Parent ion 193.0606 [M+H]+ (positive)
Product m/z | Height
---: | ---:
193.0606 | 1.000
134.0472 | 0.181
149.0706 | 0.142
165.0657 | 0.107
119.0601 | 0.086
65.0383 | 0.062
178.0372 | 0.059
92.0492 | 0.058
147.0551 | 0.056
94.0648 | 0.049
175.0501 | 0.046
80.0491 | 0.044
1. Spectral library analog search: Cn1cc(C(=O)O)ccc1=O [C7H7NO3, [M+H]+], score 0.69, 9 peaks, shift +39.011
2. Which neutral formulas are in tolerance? C7H10F2N2S (+0.2 ppm), C9H8N2O3 (-0.9 ppm)
3. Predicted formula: C9H8N2O3
4. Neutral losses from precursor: CH3 (a methyl radical) to 178.0372; CO (carbon monoxide) to 165.0657; CO2 (carbon dioxide) to 149.0706
5. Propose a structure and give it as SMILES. Cn1ncc2c(O)cc(C(=O)O)cc21
6. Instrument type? Orbitrap ID-X
7. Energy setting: NCE 20/45/60 merged
